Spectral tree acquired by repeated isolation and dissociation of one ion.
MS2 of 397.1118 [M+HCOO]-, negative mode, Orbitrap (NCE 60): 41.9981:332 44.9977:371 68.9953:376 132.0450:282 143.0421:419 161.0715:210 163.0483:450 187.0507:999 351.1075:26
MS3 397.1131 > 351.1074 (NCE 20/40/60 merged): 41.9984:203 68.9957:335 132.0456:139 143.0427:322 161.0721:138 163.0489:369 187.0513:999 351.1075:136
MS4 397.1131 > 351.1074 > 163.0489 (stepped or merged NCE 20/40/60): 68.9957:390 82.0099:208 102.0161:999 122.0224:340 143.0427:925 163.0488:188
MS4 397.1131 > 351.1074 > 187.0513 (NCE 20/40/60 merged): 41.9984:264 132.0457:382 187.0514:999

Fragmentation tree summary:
C17H16F3N4O4- -(CH2O2)-> C16H14F3N4O2- -(C10H8N2O2)-> C6H6F3N2-
C17H16F3N4O4- -(CH2O2)-> C16H14F3N4O2- -(C6H7F3N2)-> C10H7N2O2-
formula: C16H15F3N4O2
smiles: Cc1nn(CC(F)(F)F)cc1C(=O)Nc1ccc2c(c1)C(=O)NCC2
